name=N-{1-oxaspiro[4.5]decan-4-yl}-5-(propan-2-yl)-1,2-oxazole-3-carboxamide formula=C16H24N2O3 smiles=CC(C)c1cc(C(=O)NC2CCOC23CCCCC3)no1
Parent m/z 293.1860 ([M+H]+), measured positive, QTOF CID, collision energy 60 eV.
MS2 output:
138.056	100	C7H8NO2+
77.039	85	C6H5+
79.055	60	C6H7+
93.070	49	C7H9+
91.055	44	C7H7+
95.086	20	C7H11+
105.070	6	C8H9+
81.070	6	C6H9+
67.054	4	C5H7+
CCS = 173.0
